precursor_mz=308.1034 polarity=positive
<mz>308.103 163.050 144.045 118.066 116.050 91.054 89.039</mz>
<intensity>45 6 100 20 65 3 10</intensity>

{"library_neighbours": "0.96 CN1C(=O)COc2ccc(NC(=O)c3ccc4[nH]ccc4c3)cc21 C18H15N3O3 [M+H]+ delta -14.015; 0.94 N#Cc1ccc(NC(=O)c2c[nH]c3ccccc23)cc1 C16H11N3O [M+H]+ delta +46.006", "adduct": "[M+H]+", "neutral_mass": "307.0957", "formula": "C17H13N3O3", "precursor_ion": "C17H14N3O3+", "fragments": "163.050 C8H7N2O2+; 144.045 C9H6NO+; 118.066 C8H8N+; 116.050 C8H6N+", "smiles": "c1(C(=O)Nc2ccc3c(c2)oc(=O)n3C)ccc2cc[nH]c2c1", "instrument": "Bruker timsTOF Pro 2", "collision_energy": "20/40/60 eV combined", "ccs": "175.2"}
